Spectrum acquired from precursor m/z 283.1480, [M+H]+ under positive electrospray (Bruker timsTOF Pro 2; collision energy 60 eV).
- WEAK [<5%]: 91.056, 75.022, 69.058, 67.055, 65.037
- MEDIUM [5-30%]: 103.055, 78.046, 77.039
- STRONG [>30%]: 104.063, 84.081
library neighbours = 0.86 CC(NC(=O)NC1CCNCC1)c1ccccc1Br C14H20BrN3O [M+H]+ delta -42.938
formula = C14H22N2O2S
diagnostic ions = 84.081 = tetrahydropyridinium (piperidine type), 77.039 = phenyl
groups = sulfone, secondary amine, benzene ring, piperidine
name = N-{[4-(methanesulfonylmethyl)phenyl]methyl}piperidin-3-amine
smiles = CS(=O)(=O)Cc1ccc(CNC2CCCNC2)cc1
